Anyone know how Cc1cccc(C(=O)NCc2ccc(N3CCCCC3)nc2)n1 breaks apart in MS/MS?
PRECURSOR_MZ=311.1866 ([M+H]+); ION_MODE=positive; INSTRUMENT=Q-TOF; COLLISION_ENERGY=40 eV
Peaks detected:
175.124	100
218.130	46
94.065	10
216.114	8
162.067	5
107.060	5
173.108	4
120.081	3
148.112	3
92.050	3
163.124	3
CCS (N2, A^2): 184.7
